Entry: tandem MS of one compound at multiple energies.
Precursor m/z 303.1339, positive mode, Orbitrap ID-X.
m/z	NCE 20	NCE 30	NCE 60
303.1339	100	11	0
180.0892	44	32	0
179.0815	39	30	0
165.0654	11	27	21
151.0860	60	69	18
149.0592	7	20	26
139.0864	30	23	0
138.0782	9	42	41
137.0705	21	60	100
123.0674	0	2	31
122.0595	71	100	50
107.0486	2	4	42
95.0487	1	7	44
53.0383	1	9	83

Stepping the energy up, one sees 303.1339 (C16H19N2O4+) lose its lead to 137.0705 (C7H9N2O+).
Adduct	[M+H]+
Fragments	180.0892 C9H12N2O2+, 179.0815 C9H11N2O2+, 165.0654 C8H9N2O2+, 151.0860 C8H11N2O+, 149.0592 C9H9O2+, 139.0864 C7H11N2O+, 138.0782 C7H10N2O+, 137.0705 C7H9N2O+
Formula	C16H18N2O4
Smiles	COc1ccc(OCC(=O)NN=C(C)c2ccc(C)o2)cc1
